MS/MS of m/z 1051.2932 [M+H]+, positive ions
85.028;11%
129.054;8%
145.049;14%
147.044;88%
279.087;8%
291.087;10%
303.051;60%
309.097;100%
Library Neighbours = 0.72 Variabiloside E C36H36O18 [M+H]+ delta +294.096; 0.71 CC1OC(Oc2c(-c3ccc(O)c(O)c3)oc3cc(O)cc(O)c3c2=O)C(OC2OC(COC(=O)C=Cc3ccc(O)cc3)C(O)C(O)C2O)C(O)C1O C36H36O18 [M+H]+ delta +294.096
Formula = C47H54O27
Fragments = 309.097 C15H17O7+, 303.051 C15H11O7+, 147.044 C9H7O2+
Class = Flavonoid glycosides
Np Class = Shikimates and Phenylpropanoids / Flavonoids
Smiles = CC1OC(OCC2OC(Oc3c(-c4ccc(O)c(O)c4)oc4cc(O)cc(O)c4c3=O)C(OC(=O)C=Cc3ccc(O)cc3)C(OC3OCC(O)C(O)C3O)C2O)C(O)C(OC2OC(CO)C(O)C(O)C2O)C1O
Name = Camelliquercetiside A
Reported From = Camellia sinensis
Instrument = Orbitrap ID-X
Collision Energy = NCE 20
